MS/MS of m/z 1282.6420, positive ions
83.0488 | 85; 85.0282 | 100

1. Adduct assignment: [M+NH4]+
2. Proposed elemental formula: C60H96O28
3. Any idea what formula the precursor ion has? C60H100NO28+
4. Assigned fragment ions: 85.0282 C4H5O2+, 83.0488 C5H7O+
5. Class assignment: Prenol lipids / Terpene glycosides
6. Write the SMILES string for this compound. CC1OC(OC2C(CO)OC(OCC3OC(OC(=O)C45CCC(C)(C)CC4C4=CCC6C7(C)CCC(OC8OC(C(=O)O)C(O)C(OC9OC(CO)C(O)C(O)C9O)C8O)C(C)(C)C7CCC6(C)C4(C)CC5)C(O)C(O)C3O)C(O)C2O)C(O)C(O)C1O
7. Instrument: Orbitrap ID-X
8. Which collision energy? NCE 60
